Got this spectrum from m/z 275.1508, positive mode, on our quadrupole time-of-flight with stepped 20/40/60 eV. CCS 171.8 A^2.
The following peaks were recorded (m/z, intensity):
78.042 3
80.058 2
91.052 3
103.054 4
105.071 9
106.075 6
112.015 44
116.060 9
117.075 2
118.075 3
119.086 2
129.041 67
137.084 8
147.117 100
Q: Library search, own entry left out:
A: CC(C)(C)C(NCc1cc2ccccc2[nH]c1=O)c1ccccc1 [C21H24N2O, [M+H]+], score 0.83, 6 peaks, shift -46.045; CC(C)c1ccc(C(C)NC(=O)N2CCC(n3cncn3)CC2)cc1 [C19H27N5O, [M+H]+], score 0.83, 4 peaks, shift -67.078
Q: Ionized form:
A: [M+H]+
Q: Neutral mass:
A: 274.1430
Q: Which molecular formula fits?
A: C14H18N4O2
Q: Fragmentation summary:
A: 147.117 C11H15+, 129.041 C3H5N4O2+, 112.015 C3H2N3O2+, 105.071 C8H9+, 103.054 C8H7+
Q: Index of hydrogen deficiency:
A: 8
Q: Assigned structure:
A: CC(C)c1ccc(C(C)NC(=O)c2nc(=O)[nH][nH]2)cc1
